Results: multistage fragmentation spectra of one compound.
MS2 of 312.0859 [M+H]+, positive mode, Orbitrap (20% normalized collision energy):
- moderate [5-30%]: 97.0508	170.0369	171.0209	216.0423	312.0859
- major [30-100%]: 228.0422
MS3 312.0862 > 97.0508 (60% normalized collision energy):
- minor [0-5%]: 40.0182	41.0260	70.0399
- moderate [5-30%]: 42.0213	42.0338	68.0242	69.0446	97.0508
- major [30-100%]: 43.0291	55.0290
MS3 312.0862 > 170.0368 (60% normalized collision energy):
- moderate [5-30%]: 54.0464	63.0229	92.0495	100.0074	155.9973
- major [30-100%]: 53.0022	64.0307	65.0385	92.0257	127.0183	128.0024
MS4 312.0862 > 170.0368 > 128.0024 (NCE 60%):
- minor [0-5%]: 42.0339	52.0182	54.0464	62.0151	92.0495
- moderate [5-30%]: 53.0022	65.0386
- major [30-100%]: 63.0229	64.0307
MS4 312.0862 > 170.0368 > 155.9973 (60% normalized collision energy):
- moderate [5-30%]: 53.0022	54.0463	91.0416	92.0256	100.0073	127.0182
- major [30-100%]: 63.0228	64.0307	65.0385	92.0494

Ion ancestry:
C12H15ClN5O3+ -(C9H10ClNO3)-> C3H5N4+
C12H15ClN5O3+ -(C4H6N4O2)-> C8H9ClNO+ -(C2H4N)-> C6H5ClO+
1. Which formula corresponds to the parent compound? C12H14ClN5O3
2. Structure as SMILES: COc1cc(CNc2ncn[nH]2)cc(Cl)c1OCC(N)=O
